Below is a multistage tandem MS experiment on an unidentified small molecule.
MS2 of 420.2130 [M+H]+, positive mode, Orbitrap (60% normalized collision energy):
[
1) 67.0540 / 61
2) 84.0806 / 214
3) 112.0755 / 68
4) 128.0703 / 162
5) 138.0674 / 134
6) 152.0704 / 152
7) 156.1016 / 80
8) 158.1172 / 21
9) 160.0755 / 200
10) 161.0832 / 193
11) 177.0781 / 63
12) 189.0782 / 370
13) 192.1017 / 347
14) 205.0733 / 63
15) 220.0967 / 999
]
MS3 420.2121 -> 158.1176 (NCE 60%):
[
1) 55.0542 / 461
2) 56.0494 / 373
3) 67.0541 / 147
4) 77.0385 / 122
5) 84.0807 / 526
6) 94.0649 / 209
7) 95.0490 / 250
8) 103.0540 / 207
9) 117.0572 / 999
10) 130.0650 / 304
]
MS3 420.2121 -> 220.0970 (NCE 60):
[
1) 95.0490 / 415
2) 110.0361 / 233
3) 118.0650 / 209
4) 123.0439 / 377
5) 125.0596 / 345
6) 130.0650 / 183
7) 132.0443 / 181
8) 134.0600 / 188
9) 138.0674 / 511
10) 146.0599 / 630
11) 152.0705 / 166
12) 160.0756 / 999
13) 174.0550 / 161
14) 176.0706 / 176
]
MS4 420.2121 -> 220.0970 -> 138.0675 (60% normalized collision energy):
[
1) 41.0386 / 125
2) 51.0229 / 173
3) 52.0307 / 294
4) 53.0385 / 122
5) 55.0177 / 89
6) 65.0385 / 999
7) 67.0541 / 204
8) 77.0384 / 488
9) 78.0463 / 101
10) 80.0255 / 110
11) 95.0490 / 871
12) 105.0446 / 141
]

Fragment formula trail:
C21H30N3O6+ -(C13H14N2O4)-> C8H16NO2+
C21H30N3O6+ -(C9H16N2O3)-> C12H14NO3+ -(C4H4NO)-> C8H10O2+
Molecular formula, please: C21H29N3O6. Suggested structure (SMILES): CCOC(=O)C1CCN(C(=O)NC2CC(=O)N(c3ccc(OC)c(OC)c3)C2)CC1.
